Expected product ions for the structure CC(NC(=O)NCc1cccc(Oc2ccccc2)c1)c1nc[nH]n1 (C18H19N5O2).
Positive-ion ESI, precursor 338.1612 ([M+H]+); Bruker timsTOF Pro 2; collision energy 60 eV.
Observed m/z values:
96.0560 : 1.00 / 168.0576 : 0.07 / 153.0703 : 0.07 / 183.0807 : 0.07 / 165.0706 : 0.05
154.0773 : 0.05 / 155.0854 : 0.04 / 181.0654 : 0.04 / 182.0731 : 0.04 / 129.0704 : 0.03
115.0551 : 0.03 / 127.0547 : 0.03 / 128.0626 : 0.03 / 70.0404 : 0.02
CCS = 180.3
